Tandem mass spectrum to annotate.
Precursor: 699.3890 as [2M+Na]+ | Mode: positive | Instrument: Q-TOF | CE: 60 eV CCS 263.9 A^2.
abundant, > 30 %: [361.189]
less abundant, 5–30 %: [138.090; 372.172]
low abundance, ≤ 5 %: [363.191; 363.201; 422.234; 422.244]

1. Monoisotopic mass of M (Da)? 338.1994
2. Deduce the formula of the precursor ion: C42H52N4NaO4+
3. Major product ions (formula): 361.189 C21H26N2NaO2+, 138.090 C6H13NNaO+
4. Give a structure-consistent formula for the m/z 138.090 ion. C6H13NNaO+
5. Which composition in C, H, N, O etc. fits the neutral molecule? C21H26N2O2
6. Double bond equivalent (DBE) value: 10
7. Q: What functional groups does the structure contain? alcohol; urea; benzene ring
8. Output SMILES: CN(CC1CC(O)C1)C(=O)NCC(c1ccccc1)c1ccccc1
9. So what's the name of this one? 1-(2,2-diphenylethyl)-3-[(3-hydroxycyclobutyl)methyl]-3-methylurea
